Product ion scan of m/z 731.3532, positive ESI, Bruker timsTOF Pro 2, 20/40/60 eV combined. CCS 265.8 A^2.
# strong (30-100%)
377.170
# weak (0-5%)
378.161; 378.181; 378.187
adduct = [2M+Na]+
formula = C18H22N6O2
precursor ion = C36H44N12NaO4+
